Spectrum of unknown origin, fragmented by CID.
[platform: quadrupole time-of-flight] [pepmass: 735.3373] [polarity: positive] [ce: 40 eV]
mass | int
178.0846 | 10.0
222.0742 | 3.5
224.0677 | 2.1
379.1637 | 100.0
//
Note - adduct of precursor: [2M+Na]+
What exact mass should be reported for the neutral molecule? 356.1736
Best-matching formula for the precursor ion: C40H48N4NaO8+
Propose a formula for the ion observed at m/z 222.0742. C9H13NNaO4+
Neutral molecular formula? C20H24N2O4
Unsaturation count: 10
Key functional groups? carboxylic acid; amide; benzene ring
Top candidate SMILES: c1ccc(-c2ccc(C(=O)N(CCC(=O)O)C3CCOCC3)n2C)cc1
